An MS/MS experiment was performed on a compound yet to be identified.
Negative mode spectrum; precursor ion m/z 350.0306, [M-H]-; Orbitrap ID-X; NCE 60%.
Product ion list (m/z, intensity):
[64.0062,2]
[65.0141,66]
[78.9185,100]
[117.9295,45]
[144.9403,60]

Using [M-H]-, the arithmetic 350.0306 + 1.0073 gives 351.0379 Da for M.
Elemental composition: C15H15BrFN3O, -1.1 ppm, RDBE 9.
Top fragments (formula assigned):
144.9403 C3H2BrN2-, loss of C12H12FNO
78.9185 Br-, loss of C15H14FN3O; bromide
65.0141 C3HN2-, loss of C12H13BrFNO
Structural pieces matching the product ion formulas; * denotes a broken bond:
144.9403 *c1[nH]ncc1Br
65.0141 *c1cn[nH]c1*
Spectrum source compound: C1CCN(C(=O)c2[nH]ncc2Br)C1Cc1cccc(F)c1, C15H15BrFN3O.
